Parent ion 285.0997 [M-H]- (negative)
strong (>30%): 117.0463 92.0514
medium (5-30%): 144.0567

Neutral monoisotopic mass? 286.1066. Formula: C14H14N4O3. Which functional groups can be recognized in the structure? carboxylic acid, amide, benzene ring, pyrrolidine. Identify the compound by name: 1-(2-phenyl-2H-1,2,3-triazole-4-carbonyl)pyrrolidine-3-carboxylic acid. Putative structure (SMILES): n1cc(C(=O)N2CCC(C(=O)O)C2)nn1-c1ccccc1. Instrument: Bruker timsTOF Pro 2. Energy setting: 40 eV. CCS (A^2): 176.1.
